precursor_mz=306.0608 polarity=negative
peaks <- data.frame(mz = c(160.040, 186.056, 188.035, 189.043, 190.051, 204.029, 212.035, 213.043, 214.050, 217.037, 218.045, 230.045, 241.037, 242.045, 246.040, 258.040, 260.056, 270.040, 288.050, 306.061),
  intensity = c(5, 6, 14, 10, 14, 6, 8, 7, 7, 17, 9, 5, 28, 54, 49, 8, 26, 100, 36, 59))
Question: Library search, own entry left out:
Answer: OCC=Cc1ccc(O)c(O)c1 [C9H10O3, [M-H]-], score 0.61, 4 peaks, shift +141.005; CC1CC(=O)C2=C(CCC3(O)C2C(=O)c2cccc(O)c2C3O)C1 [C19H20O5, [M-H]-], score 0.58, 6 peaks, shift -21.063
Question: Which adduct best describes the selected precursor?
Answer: [M-H]-
Question: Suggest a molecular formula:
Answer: C14H13NO7
Question: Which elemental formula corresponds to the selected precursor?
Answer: C14H12NO7-
Question: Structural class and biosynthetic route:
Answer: Alkaloids; Tyrosine alkaloids
Question: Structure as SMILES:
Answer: O=C1NC2C(=CC(O)C(O)C2O)c2cc3c(c(O)c21)OCO3
Question: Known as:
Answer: Narciclasine
Question: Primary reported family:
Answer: Amaryllidaceae
Question: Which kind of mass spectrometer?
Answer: Orbitrap ID-X, MSn scans merged into one pseudo-MS2
Question: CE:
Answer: merged NCE 20/30/40/60
